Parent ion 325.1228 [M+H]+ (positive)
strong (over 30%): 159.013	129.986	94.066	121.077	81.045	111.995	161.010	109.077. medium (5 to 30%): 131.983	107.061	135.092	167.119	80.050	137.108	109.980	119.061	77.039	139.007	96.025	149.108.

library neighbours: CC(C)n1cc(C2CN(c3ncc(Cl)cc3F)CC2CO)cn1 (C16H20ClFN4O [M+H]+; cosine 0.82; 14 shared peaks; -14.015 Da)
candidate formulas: C15H18ClFN4O (+0.6 ppm), C9H21N6O3PS (+6.7 ppm), C10H18F2N6O2S (-7.6 ppm); 61 CHNOPSFCl formulas within 10 ppm
formula: C15H18ClFN4O
precursor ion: C15H19ClFN4O+
fragments: 159.013 C6H5ClFN2+; 129.986 C5H2ClFN+; 94.066 C6H8N+
groups: pyridine; pyrazole; aryl fluoride; aryl chloride
smiles: n1cc(C2OCCC2CNc2ncc(Cl)cc2F)cn1CC
instrument: Bruker timsTOF Pro 2
collision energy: 60 eV
ccs: 172.2
